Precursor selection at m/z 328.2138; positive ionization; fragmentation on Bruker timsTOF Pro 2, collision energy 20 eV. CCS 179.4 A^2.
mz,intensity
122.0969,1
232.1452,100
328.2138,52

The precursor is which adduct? [M+H]+. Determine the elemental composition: C18H25N5O. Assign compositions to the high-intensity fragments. 232.1452 C13H18N3O+. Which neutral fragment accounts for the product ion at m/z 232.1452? C5H8N2. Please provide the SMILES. Cn1nccc1CCN1CC2CCCC2(c2nnc(C3CC3)o2)C1.
